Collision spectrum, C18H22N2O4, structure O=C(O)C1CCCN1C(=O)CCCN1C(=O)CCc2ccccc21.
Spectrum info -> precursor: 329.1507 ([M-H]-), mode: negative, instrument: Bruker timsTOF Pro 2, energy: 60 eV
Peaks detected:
large: 114.056 [C5H8NO2-], 144.045 [C9H6NO-], 146.061 [C9H8NO-]
small: 118.067 [C8H8N-], 128.050 [C9H6N-], 131.040 [C8H5NO-]
CCS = 180.8
